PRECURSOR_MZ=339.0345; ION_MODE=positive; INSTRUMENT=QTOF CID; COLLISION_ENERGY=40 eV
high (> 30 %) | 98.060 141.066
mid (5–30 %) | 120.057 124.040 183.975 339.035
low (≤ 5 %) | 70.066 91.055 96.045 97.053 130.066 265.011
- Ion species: [M+H]+
- Theoretical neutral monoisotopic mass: 338.0266
- Assign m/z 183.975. C7H7BrN+
- What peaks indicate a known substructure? 91.055 = benzyl/tropylium
- What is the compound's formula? C14H15BrN2O3
- What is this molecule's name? N-[1-(4-bromophenyl)-2-hydroxyethyl]-2,4-dimethyl-1,3-oxazole-5-carboxamide
- SMILES: OCC(NC(=O)c1oc(C)nc1C)c1ccc(Br)cc1
